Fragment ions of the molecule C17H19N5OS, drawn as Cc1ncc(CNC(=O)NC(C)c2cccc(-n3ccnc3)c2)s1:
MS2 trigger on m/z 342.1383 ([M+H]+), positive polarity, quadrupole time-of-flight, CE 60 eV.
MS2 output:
large [30-100%] | 144.070 171.093
medium [5-30%] | 105.058 156.068 170.072 214.098
small [0-5%] | 104.050 113.031 115.055 130.067 155.028 188.119
CCS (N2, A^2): 174.0
